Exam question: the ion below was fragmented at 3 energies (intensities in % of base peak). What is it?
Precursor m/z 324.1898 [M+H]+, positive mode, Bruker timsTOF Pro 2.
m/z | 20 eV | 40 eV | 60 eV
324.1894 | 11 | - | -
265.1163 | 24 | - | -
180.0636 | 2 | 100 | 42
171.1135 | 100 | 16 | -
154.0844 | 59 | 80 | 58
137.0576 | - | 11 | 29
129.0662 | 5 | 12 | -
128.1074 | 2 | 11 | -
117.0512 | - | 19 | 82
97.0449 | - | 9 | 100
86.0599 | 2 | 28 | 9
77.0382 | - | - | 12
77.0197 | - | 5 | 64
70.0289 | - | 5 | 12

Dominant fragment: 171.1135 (C8H15N2O2+) at low energy, 97.0449 (C6H6F+) at high energy.
fragments: 265.1163 C11H16F3N2O2+; 180.0636 C7H9F3NO+; 171.1135 C8H15N2O2+; 154.0844 C6H11F3N+; 137.0576 C6H8F3+; 129.0662 C5H9N2O2+; 128.1074 C7H14NO+; 117.0512 C6H7F2+
formula: C14H24F3N3O2
smiles: CC(C)NC(=O)CC(C)NC(=O)N1CCCC(C(F)(F)F)C1
